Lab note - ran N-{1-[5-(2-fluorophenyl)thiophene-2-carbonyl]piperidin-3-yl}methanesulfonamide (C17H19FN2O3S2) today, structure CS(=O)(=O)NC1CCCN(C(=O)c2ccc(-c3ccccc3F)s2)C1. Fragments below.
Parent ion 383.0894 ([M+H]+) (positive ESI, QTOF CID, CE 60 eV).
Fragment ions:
data = [(133.0454, 100), (177.0176, 7), (205.0125, 58), (207.0095, 4)]
